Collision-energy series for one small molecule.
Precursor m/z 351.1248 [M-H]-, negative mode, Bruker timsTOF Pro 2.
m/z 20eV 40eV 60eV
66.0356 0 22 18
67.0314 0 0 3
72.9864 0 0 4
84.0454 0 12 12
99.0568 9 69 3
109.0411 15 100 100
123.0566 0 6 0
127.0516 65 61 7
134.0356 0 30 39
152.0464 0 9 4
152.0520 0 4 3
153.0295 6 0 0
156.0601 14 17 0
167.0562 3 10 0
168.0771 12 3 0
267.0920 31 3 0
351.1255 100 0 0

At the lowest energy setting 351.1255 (C14H19N6O3S-) is the base peak; at the highest, 109.0411 (C5H5N2O-) is.
Which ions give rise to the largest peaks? 267.0920 C11H15N4O2S-, 168.0771 C7H10N3O2-, 167.0562 C6H7N4O2-, 156.0601 C6H10N3S-, 134.0356 C6H4N3O-, 127.0516 C5H7N2O2-, 109.0411 C5H5N2O-, 99.0568 C4H7N2O-. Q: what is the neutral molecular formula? C14H20N6O3S. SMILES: C(C)CCc1nnc(NC(=O)N2CC(O)CC2c2nc(C)no2)s1.
